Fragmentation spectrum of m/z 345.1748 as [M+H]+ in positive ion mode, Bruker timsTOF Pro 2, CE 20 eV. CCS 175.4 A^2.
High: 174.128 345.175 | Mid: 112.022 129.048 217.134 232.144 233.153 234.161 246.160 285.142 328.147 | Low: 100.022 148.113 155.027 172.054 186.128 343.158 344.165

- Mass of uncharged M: 344.1671
- Deduce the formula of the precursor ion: C18H25N4OS+
- Which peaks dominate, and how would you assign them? 328.147 C18H22N3OS+, 246.160 C14H20N3O+, 217.134 C13H17N2O+, 174.128 C12H16N+, 129.048 C5H9N2S+
- The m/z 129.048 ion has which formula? C5H9N2S+
- Characteristic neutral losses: H3N (ammonia) to 328.147
- Anyone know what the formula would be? C18H24N4OS
- From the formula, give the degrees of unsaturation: 9
- What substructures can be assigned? aniline nitrogen, urea, benzene ring, pyrrolidine, thiazole
- Connectivity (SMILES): Cc1ncc(CNC(=O)NC(C)c2cccc(N3CCCC3)c2)s1
- Exam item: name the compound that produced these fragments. 3-[(2-methyl-1,3-thiazol-5-yl)methyl]-1-{1-[3-(pyrrolidin-1-yl)phenyl]ethyl}urea
